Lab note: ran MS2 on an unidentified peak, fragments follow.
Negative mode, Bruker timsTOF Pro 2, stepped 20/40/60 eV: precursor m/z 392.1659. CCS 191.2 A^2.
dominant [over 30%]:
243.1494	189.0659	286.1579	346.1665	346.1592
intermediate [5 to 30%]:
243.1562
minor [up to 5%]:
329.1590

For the [M+HCOO]- case the neutral comes to 392.1659 - 44.9982 = 347.1677 Da.
Mass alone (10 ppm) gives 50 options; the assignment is C18H25N3O2S, error +2.7 ppm, RDBE 8.
Interpretation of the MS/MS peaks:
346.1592 C18H24N3O2S-, loss of formic acid from the adduct (CH2O2)
243.1494 C15H19N2O-, loss of C4H7NO3S
189.0659 C10H9N2O2-, loss of C9H17NO2S
Possible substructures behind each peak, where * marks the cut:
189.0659 *C(=O)C(Cc1ccccc1)NC(N)=O
This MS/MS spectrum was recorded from NC(=O)NC(Cc1ccccc1)C(=O)N1CCSC2CCCCC21, which has the formula C18H25N3O2S.
Chiral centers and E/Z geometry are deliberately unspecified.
